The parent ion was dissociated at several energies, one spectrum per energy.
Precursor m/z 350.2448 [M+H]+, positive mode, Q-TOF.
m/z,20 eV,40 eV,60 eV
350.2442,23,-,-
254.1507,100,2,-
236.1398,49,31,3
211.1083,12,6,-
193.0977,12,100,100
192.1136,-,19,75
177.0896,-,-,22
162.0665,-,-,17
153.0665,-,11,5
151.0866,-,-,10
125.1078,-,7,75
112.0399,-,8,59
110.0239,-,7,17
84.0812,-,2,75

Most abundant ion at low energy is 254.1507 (C12H20N3O3+); at high energy it is 193.0977 (C10H13N2O2+).
FRAGMENTS: 254.1507 C12H20N3O3+; 236.1398 C12H18N3O2+; 193.0977 C10H13N2O2+; 192.1136 C10H14N3O+; 162.0665 C8H8N3O+; 125.1078 C7H13N2+; 112.0399 C5H6NO2+; 84.0812 C5H10N+
FORMULA: C19H31N3O3
SMILES: Cc1nc(C(C)(C)C)[nH]c(=O)c1C(=O)NCCOC1CCCCC1C
